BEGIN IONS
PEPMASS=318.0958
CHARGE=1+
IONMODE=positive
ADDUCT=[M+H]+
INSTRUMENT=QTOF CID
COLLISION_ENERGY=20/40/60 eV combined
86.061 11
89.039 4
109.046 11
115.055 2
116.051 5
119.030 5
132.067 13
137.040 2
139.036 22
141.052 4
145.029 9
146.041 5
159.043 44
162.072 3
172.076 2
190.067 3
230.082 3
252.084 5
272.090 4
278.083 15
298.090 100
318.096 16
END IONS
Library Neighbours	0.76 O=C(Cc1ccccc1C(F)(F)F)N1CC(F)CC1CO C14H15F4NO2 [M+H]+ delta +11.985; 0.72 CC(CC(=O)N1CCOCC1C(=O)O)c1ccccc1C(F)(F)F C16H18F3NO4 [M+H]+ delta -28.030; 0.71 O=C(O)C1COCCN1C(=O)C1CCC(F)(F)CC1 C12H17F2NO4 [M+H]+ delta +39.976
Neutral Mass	317.0875
Formula	C14H14F3NO4
Precursor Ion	C14H15F3NO4+
Neutral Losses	FH (hydrogen fluoride) to 298.090
Groups	carboxylic acid; amide; benzene ring; morpholine; trifluoromethyl
Smiles	O=C(O)C1CN(C(=O)Cc2ccccc2C(F)(F)F)CCO1
